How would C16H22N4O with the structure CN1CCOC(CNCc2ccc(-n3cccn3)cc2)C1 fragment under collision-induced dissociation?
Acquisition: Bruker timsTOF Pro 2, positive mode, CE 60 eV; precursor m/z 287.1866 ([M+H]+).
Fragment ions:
m_z 77.0385; RelativeIntensity 434; assignment C6H5+
m_z 79.0544; RelativeIntensity 29; assignment C6H7+
m_z 89.0389; RelativeIntensity 237; assignment C7H5+
m_z 90.0467; RelativeIntensity 480; assignment C7H6+
m_z 101.0387; RelativeIntensity 24; assignment C8H5+
m_z 102.0464; RelativeIntensity 57; assignment C8H6+
m_z 103.0545; RelativeIntensity 863; assignment C8H7+
m_z 106.0652; RelativeIntensity 99; assignment C7H8N+
m_z 116.0500; RelativeIntensity 25; assignment C8H6N+
m_z 117.0574; RelativeIntensity 79; assignment C8H7N+
m_z 126.0464; RelativeIntensity 23; assignment C10H6+
m_z 127.0544; RelativeIntensity 321; assignment C10H7+
m_z 128.0611; RelativeIntensity 786; assignment C10H8+
m_z 130.0656; RelativeIntensity 999; assignment C9H8N+
m_z 142.0533; RelativeIntensity 110; assignment C9H6N2+
m_z 155.0613; RelativeIntensity 57; assignment C10H7N2+
m_z 156.0678; RelativeIntensity 64; assignment C10H8N2+
m_z 157.0762; RelativeIntensity 833; assignment C10H9N2+
